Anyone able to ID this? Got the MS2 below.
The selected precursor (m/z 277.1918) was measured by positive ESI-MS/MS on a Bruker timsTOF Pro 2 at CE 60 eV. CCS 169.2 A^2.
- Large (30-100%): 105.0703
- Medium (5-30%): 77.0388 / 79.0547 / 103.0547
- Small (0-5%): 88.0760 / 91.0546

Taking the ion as [M+H]+, the neutral mass is 277.1918 - 1.0073 = 276.1845 Da.
Got 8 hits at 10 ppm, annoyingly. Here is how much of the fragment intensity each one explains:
C9H24N8S +0.2 ppm, 16%
C16H24N2O2 +2.7 ppm, 100%
C9H21FN8O +8.3 ppm, 16%
The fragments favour C16H24N2O2 (+2.7 ppm; RDBE 6).
What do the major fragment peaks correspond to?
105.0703 C8H9+, loss of C8H16N2O2
103.0547 C8H7+, loss of C8H18N2O2
88.0760 C4H10NO+, loss of C12H15NO
79.0547 C6H7+, loss of C10H18N2O2
77.0388 C6H5+, loss of C10H20N2O2; phenyl
Interpreted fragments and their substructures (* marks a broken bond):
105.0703 *Cc1ccccc1C
103.0547 *Cc1ccccc1C
88.0760 *N1CCOCC1
79.0547 *c1ccccc1*
These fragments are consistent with 2-{[1-(2-methylphenyl)propan-2-yl]amino}-1-(morpholin-4-yl)ethan-1-one, C16H24N2O2 (Cc1ccccc1CC(C)NCC(=O)N1CCOCC1).
